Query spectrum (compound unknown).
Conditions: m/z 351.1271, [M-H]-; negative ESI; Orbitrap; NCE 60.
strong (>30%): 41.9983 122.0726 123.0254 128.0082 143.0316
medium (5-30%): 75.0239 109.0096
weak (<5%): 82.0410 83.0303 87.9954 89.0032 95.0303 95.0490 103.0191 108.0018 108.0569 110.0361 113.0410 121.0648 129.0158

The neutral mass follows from [M-H]- as 351.1271 + 1.0073 = 352.1344 Da.
42 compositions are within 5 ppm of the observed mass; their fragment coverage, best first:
C16H18F2N4O3 -0.9 ppm, 100%
C11H19ClF2N8O +1.5 ppm, 100%
C10H19F2N8O2P +2.0 ppm, 100%
C9H15F3N10O2 +3.5 ppm, 100%
C13H19F3N4O4 -4.2 ppm, 100%
Same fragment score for C16H18F2N4O3 and C9H15F3N10O2; reported formula C16H18F2N4O3 (error -0.9 ppm, RDBE 9).
Reading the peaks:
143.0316 C7H5F2O-, loss of C9H12N4O2
128.0082 C6H2F2O-, loss of C10H15N4O2
123.0254 C7H4FO-, loss of C9H13FN4O2
122.0726 C6H8N3-, loss of C10H9F2NO3
41.9983 CNO-, loss of C15H17F2N3O2; cyanate
Fragments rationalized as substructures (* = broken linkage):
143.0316 *c1c(F)ccc(OC)c1F
128.0082 *Oc1ccc(F)c(*)c1F
122.0726 *CCC(*)c1n[nH]c(C)n1
ID: COc1ccc(F)c(C(=O)NCC2CCC(c3n[nH]c(C)n3)O2)c1F  FORMULA: C16H18F2N4O3
A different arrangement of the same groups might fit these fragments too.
